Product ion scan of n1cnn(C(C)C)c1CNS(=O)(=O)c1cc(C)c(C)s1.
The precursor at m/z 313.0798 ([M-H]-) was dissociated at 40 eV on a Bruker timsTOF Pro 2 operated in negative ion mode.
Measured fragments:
DOMINANT [> 30 %]: 83.062 190.000 [C6H8NO2S2-] | INTERMEDIATE [5–30 %]: 77.966 [NO2S-] 111.027 [C6H7S-] | MINOR [≤ 5 %]: 174.989 [C6H7O2S2-] 313.081 [C12H17N4O2S2-]
